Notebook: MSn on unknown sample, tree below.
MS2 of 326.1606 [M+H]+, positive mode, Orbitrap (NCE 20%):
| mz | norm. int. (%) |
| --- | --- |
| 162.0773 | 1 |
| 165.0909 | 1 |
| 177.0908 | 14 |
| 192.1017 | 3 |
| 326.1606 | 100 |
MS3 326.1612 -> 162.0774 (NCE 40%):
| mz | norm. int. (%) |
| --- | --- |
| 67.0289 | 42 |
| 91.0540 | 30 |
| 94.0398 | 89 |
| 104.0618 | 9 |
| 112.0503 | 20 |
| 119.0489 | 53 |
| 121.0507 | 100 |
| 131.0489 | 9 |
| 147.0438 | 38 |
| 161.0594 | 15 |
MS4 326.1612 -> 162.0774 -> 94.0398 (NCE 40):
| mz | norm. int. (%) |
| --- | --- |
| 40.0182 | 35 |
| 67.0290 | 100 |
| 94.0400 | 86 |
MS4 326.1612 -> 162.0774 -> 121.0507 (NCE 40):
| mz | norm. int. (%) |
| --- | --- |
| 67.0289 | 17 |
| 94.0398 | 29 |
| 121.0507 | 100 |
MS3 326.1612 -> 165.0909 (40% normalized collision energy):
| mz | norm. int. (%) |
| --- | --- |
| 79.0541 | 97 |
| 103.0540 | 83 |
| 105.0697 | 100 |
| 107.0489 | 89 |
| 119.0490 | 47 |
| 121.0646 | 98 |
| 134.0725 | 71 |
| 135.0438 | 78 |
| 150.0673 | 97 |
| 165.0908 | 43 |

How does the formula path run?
C17H20N5O2+ -(C10H12O2)-> C7H8N5+ -(C2H3N)-> C5H5N4+
C17H20N5O2+ -(C7H7N5)-> C10H13O2+
Q: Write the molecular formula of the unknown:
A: C17H19N5O2
Q: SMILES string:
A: COc1cc2c(cc1OC)CN(c1nccn3c(C)nnc13)CC2
